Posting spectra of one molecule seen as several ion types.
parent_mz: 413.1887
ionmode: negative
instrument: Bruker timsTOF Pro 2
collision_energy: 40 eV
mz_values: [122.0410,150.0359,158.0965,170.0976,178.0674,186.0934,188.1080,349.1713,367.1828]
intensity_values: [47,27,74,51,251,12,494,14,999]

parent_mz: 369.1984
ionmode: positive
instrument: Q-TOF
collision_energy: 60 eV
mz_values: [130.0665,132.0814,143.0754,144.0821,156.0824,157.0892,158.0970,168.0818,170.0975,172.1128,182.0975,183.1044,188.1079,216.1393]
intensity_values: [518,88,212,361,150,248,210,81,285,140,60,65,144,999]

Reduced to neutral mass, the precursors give 368.1905 from 413.1887 as [M+HCOO]-, 368.1911 from 369.1984 as [M+H]+.
From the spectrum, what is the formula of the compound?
C22H25FN2O2
Can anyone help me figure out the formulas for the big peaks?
from the [M+HCOO]- precursor, 367.1828 C22H24FN2O2-, 188.1080 C12H14NO-, 178.0674 C10H9FNO-, 170.0976 C12H12N-, 158.0965 C11H12N-
Connectivity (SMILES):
CC(C(=O)NCc1ccc(F)cc1)N1CC2(CCOCC2)c2ccccc21
Title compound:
2-{1,2-dihydrospiro[indole-3,4'-oxan]-1-yl}-N-[(4-fluorophenyl)methyl]propanamide
